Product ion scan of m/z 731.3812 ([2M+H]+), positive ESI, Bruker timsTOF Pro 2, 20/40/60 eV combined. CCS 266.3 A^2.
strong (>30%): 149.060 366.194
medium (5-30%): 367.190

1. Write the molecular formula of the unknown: C20H23N5O2
2. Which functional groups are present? amide; benzene ring; pyrrolidine; imidazole
3. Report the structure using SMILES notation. CCOc1cccc(C(=O)N2CCC(Nc3ccc4nc(C)cn4n3)C2)c1
